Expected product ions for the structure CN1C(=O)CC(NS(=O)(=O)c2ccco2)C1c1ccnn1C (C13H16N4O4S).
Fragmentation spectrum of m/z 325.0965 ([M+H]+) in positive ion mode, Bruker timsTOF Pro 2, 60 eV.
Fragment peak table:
# mz,Abund,annotation
80.050,0.11,C5H6N+
83.013,0.12,
83.061,1.00,C4H7N2+
92.050,0.14,C6H6N+
93.058,0.13,C6H7N+
95.061,0.56,C5H7N2+
107.061,0.13,C6H7N2+
109.077,0.18,C6H9N2+
111.055,0.72,C5H7N2O+
119.061,0.63,C7H7N2+
120.060,0.34,
121.064,0.18,
122.072,0.12,C6H8N3+
134.072,0.21,C7H8N3+
136.087,0.13,C7H10N3+
